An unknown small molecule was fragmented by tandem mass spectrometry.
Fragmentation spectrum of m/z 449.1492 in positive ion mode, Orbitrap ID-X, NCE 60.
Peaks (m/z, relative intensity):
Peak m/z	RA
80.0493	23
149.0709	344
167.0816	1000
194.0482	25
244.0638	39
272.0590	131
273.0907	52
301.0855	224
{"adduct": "[M+H]+", "neutral_mass": "448.1415", "fragments": "301.0855 C15H14ClN4O+, 272.0590 C14H11ClN3O+, 149.0709 C8H9N2O+", "formula": "C23H21ClN6O2", "groups": "amide, benzene ring, pyrazole, pyrimidine, aryl chloride", "smiles": "O=C(c1n[nH]c2c1CCCC2)N1CCc2c(nc3cc(-c4ccccc4Cl)[nH]n3c2=O)C1"}
